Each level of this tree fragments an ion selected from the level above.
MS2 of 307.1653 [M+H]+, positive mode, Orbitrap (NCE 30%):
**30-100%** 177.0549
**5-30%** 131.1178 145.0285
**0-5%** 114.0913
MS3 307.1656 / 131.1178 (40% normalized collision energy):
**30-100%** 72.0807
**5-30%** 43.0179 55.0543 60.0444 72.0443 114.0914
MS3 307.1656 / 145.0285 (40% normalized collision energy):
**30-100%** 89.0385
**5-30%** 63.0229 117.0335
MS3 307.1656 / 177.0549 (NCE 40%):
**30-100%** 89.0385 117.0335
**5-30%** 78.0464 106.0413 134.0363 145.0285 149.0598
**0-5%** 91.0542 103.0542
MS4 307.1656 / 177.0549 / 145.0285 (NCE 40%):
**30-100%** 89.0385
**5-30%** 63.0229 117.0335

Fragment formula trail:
C16H23N2O4+, minus C10H8O3 gives C6H15N2O+
C16H23N2O4+, minus C7H18N2O2 gives C9H5O2+
C16H23N2O4+, minus C6H14N2O gives C10H9O3+, minus CH4O gives C9H5O2+
Give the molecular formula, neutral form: C16H22N2O4. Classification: Hydroxycinnamic acids and derivatives. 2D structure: COc1cc(C=CC(=O)NCCCCNC(C)=O)ccc1O.
